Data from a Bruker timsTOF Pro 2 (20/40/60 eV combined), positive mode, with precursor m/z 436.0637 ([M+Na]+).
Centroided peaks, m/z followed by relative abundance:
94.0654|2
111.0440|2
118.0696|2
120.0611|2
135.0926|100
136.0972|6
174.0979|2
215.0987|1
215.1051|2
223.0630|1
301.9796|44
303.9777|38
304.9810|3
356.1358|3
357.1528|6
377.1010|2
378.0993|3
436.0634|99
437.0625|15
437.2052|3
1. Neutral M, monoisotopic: 413.0739
2. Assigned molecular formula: C20H20BrN3O2
3. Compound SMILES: Cn1ncc2c1CCCC2NC(=O)COc1ccc2ccccc2c1Br
